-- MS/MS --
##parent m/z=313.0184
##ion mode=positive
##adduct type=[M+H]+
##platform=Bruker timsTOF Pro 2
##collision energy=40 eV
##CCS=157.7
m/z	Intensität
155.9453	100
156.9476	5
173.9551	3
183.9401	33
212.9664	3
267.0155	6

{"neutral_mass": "312.0110", "neutral_losses": "CH2O2 (formic acid (or H2O + CO)) to 267.0155", "formula": "C12H13BrN2O3", "smiles": "O=C(O)C1CCN(C(=O)c2ccc(Br)cn2)CC1"}
